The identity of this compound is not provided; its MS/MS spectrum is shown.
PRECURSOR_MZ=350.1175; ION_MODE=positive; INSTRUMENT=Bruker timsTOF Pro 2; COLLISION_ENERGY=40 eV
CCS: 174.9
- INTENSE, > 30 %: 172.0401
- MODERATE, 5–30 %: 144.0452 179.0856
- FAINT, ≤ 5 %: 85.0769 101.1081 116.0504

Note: [M+H]+ assumed; M = 350.1175 - 1.0073 = 349.1102 Da.
Taking C16H19N3O4S from the 85 candidates at 10 ppm (+1.7 ppm error, RDBE 9).
Going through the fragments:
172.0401 C10H6NO2+, loss of C6H14N2O2S
144.0452 C9H6NO+, loss of C7H14N2O3S
116.0504 C8H6N+, loss of C8H14N2O4S
101.1081 C5H13N2+, loss of C11H7NO4S
Suggested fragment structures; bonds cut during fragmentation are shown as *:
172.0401 *C(=O)c1c[nH]c2ccccc2c1=O
144.0452 *c1c[nH]c2ccccc2c1=O
101.1081 *N1CCN(*)C(C)C1
Answer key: 3-[(3S)-4-methanesulfonyl-3-methylpiperazine-1-carbonyl]-1,4-dihydroquinolin-4-one (C16H19N3O4S); SMILES CC1CN(C(=O)c2c[nH]c3ccccc3c2=O)CCN1S(C)(=O)=O
